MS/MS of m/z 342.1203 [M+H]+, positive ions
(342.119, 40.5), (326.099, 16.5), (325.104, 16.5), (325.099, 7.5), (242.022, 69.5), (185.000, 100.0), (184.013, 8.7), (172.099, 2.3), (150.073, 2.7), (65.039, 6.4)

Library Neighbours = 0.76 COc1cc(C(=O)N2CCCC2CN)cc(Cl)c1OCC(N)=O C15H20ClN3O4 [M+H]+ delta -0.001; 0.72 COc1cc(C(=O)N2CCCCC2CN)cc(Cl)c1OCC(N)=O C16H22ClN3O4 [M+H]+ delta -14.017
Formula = C15H20ClN3O4
Precursor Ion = C15H21ClN3O4+
Name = 2-[4-(3-aminopiperidine-1-carbonyl)-2-chloro-6-methoxyphenoxy]acetamide
Smiles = COc1cc(C(=O)N2CCCC(N)C2)cc(Cl)c1OCC(N)=O
Instrument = Bruker timsTOF Pro 2
Collision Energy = stepped 20/40/60 eV
Ccs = 205.2
